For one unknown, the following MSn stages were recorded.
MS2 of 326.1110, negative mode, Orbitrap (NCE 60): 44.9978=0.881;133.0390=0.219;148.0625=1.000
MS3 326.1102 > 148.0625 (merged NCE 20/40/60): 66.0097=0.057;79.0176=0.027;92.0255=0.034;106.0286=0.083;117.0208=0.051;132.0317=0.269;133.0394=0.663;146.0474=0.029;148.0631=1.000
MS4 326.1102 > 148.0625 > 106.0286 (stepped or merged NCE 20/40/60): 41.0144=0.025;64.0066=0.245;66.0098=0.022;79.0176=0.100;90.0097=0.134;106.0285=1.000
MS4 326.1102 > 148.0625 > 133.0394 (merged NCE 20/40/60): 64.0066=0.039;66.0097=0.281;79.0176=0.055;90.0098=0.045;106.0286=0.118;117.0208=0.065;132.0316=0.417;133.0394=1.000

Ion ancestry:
C12H16N5O6- -(C6H10O6)-> C6H6N5- -(C2H4N)-> C4H2N4-
C12H16N5O6- -(C6H10O6)-> C6H6N5- -(CH3)-> C5H3N5-
adduct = [M+HCOO]-
formula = C11H15N5O4
smiles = CNc1ncnc2c1ncn2C1OC(CO)C(O)C1O
name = N6-Methyladenosine
